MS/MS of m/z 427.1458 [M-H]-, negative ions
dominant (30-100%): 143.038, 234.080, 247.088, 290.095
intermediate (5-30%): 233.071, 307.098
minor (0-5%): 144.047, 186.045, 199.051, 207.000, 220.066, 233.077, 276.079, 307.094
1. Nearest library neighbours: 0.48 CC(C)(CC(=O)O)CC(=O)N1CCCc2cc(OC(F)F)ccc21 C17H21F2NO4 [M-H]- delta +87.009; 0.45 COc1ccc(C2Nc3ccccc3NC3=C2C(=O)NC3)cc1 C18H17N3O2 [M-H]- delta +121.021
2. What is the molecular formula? C21H24N4O4S
3. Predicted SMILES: CCN(CC)S(=O)(=O)c1ccc2nc(O)cc(C(=O)NCCc3ccccn3)c2c1
4. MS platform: Bruker timsTOF Pro 2
5. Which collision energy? 60 eV
6. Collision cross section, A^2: 203.0
